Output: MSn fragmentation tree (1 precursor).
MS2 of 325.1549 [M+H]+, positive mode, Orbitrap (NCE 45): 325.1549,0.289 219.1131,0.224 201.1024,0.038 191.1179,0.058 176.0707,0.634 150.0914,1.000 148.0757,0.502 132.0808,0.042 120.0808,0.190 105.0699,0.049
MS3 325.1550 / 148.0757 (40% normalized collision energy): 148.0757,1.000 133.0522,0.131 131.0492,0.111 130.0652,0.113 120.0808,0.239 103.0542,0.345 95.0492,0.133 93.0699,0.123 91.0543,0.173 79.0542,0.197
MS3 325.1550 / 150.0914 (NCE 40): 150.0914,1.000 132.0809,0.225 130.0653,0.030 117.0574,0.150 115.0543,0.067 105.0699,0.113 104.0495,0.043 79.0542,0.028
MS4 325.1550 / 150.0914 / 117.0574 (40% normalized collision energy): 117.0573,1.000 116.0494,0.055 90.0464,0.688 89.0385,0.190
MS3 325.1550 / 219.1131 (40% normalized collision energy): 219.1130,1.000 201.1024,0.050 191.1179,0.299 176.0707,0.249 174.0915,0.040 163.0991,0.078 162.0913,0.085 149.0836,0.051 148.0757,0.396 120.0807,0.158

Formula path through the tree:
C19H21N2O3+, minus C10H11NO2 gives C9H10NO+
C19H21N2O3+, minus C10H9NO2 gives C9H12NO+, minus CH5O gives C8H7N+
C19H21N2O3+, minus C7H6O gives C12H15N2O2+
formula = C19H20N2O3
smiles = O=C(c1cc(=O)[nH]c2c1CCCC2)N1CCOc2ccccc2C1
